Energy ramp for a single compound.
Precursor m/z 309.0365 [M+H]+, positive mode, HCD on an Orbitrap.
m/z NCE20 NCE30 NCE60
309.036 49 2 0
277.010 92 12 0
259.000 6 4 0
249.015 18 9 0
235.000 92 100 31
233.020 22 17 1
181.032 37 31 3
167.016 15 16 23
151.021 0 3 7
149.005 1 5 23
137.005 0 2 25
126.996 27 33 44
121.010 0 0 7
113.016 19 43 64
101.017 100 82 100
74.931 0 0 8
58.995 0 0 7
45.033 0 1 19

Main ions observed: 277.010 C12H9N2O2S2+, 249.015 C11H9N2OS2+, 233.020 C11H9N2S2+, 181.032 C9H9O2S+, 167.016 C8H7O2S+, 149.005 C8H5OS+, 137.005 C7H5OS+, 126.996 C4H3N2OS+. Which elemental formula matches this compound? C13H12N2O3S2. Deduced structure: COC(=O)c1ccccc1SCC(=O)Nc1nccs1.
